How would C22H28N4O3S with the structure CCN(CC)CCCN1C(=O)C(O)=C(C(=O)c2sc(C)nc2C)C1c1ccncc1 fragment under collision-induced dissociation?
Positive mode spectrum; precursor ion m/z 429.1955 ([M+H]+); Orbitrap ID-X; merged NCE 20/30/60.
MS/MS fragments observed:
peak_mz = 429.1961, 334.1761, 316.1657, 243.0763, 215.0819, 187.0505, 147.0919, 144.0811, 119.0606, 86.0965, 84.0445
RelativeIntensity = 4, 13, 100, 40, 4, 11, 44, 4, 87, 4, 5
assignment = C22H29N4O3S+, -, C17H22N3O3+, C13H11N2O3+, C12H11N2O2+, C10H7N2O2+, C9H11N2+, -, C7H7N2+, C5H12N+, C4H6NO+
